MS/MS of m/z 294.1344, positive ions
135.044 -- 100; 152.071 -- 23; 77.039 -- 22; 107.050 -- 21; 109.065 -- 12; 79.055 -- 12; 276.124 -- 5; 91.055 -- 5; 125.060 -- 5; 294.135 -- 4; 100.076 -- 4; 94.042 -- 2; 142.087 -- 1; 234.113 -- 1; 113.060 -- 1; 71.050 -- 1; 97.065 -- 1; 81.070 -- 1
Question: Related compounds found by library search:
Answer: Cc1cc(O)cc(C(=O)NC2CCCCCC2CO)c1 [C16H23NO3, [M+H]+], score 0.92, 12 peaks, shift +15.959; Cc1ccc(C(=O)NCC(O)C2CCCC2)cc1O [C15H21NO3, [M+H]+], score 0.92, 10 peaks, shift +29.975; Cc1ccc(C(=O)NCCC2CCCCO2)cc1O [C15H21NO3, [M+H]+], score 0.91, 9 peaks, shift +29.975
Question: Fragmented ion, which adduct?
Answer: [M+H]+
Question: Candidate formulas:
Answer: C16H23NS2 (-0.2 ppm), C15H19NO5 (+2.7 ppm), C10H20ClF4N3 (-3.6 ppm); 23 CHNOPSFCl formulas within 10 ppm
Question: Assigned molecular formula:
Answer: C15H19NO5
Question: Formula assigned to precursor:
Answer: C15H20NO5+
Question: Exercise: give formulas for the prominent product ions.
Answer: 276.124 C15H18NO4+, 152.071 C8H10NO2+, 135.044 C8H7O2+, 109.065 C7H9O+, 107.050 C7H7O+, 91.055 C7H7+, 79.055 C6H7+, 77.039 C6H5+
Question: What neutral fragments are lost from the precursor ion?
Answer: H2O (water) to 276.124
Question: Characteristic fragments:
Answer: 77.039 = phenyl
Question: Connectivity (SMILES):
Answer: OC(=O)CC1(NC(=O)c2ccc(C)c(O)c2)CCOCC1
Question: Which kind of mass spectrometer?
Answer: Bruker timsTOF Pro 2
Question: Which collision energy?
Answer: 20/40/60 eV combined
Question: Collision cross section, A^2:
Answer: 167.2
